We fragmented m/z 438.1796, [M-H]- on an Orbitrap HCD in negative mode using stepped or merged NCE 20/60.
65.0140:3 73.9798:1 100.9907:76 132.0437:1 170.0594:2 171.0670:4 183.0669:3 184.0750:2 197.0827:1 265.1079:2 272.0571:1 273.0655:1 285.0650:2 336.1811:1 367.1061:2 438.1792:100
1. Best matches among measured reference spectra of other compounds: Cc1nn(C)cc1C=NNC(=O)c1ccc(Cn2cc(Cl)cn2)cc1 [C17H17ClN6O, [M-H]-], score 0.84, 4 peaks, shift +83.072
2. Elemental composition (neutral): C22H26ClN7O
3. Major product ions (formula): 171.0670 C9H7N4-, 100.9907 C3H2ClN2-
4. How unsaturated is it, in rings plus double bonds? 13
5. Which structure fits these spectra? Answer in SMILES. O=C(C1CCCN(c2ccc3[nH]c(C4(n5cc(Cl)cn5)CC4)nc3n2)C1)N1CCCC1
